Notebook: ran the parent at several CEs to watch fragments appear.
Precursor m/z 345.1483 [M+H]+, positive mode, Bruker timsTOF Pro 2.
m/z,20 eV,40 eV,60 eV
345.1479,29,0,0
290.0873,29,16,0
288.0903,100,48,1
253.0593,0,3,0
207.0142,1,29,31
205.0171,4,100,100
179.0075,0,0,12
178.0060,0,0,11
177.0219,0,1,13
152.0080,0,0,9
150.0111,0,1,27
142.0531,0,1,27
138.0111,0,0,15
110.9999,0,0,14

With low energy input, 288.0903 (C15H15ClN3O+) is the prominent product ion; with high energy input, 205.0171 (C10H6ClN2O+) is.
Formula	C18H21ClN4O
Smiles	O=C(c1cnn(-c2ccc(Cl)cc2)c1)N(CC1CCCN1)C1CC1
